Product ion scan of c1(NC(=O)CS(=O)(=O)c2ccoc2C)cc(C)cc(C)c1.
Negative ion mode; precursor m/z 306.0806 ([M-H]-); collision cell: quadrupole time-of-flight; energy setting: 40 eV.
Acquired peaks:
78.985  100.0 (CH3O2S-);
79.018  7.0 (C5H3O-);
81.034  9.1 (C5H5O-);
109.028  11.3;
120.081  38.2 (C8H10N-);
120.088  6.1;
121.027  3.1;
137.026  6.1;
160.077  9.8
CCS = 178.9
